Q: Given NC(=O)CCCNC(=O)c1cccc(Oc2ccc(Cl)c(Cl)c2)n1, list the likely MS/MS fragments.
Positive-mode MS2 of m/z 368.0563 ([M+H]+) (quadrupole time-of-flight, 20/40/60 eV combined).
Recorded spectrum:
237.9827 100 C11H6Cl2NO+
351.0305 68 C16H13Cl2N2O3+
265.9774 22 C12H6Cl2NO2+
203.0139 21
144.9611 17 C6H3Cl2+
175.0189 15
209.9876 8 C10H6Cl2N+
